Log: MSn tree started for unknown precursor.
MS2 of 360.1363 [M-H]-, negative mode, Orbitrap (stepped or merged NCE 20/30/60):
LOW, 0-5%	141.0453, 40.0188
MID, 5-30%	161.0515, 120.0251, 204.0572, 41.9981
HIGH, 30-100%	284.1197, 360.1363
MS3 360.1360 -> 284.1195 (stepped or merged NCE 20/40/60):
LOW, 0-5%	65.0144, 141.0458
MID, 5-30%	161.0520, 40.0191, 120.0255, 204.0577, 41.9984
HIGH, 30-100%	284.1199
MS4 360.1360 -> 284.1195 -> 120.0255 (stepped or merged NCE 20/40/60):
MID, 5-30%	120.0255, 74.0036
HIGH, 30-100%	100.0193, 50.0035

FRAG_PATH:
C18H19FN3O4- -(C2H4O3)-> C16H15FN3O-
Elemental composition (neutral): C18H20FN3O4. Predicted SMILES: COCC1(C(=O)O)CCN(C(=O)c2cc(-c3ccc(F)cc3)n[nH]2)CC1.
